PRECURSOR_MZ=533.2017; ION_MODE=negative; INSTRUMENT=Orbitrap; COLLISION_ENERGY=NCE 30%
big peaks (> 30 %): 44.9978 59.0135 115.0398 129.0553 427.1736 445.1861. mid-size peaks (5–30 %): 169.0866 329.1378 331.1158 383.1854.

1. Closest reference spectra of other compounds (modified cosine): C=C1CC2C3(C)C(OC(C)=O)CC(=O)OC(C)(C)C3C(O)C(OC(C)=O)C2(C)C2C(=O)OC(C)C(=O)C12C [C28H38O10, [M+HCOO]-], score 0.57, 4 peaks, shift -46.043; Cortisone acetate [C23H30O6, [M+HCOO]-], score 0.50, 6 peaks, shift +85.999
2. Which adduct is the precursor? [M+HCOO]-
3. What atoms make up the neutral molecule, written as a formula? C26H32O9
4. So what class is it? Triterpenoids
5. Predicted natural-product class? Terpenoids / Triterpenoids
6. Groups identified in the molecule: lactone, ketone, alcohol, furan, epoxide
7. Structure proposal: CC1(C)OC(=O)CC(O)C2(C)C1CC(=O)C1(C)C2C(O)CC2(C)C(c3ccoc3)OC(=O)C3OC321
8. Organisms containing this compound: Clausena excavata
